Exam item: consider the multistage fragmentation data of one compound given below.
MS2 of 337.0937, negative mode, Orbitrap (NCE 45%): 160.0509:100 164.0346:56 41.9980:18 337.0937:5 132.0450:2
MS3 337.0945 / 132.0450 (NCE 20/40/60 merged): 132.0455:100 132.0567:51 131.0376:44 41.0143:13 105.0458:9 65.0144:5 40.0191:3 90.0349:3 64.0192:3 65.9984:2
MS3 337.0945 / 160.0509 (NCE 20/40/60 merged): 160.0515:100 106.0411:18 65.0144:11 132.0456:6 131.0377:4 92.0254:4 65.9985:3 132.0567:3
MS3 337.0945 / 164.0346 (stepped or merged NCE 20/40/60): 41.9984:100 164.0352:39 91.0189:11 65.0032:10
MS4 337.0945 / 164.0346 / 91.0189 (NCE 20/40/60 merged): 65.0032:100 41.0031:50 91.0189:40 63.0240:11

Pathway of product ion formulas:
C17H13N4O4-, minus C9H7N3O3 gives C8H6NO-
C17H13N4O4-, minus C9H7NO3 gives C8H6N3O-
C17H13N4O4-, minus C9H7N3O gives C8H6NO3-, minus C2H3NO2 gives C6H3O-
Adduct: [M-H]-
Formula: C17H14N4O4
Smiles: O=C(c1ccc2c(c1)OCO2)N1CCc2nc3cc[nH]n3c(=O)c2C1
Name: 7-(1,3-benzodioxol-5-ylcarbonyl)-5,6,7,8-tetrahydropyrazolo[1,5-a]pyrido[4,3-d]pyrimidin-9(1H)-one
